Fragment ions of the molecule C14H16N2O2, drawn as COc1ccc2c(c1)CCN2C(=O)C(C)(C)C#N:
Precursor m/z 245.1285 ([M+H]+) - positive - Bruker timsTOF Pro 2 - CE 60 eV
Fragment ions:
strong (>30%): 70.0292
medium (5-30%): 114.0555 130.0654
weak (<5%): 77.0392 104.0566
CCS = 154.9
